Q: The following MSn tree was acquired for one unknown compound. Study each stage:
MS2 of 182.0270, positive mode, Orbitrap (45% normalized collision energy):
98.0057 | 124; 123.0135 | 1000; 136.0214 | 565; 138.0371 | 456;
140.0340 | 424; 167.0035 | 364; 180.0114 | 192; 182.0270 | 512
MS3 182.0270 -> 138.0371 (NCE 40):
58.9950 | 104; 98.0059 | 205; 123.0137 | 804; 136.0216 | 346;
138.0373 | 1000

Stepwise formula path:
C8H8NO2S+ -(CO2)-> C7H8NS+
Anyone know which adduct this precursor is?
[M+H-H2O]+
Write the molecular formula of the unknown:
C8H9NO3S
Assigned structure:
O=C(O)c1cnc(C2CCCO2)s1
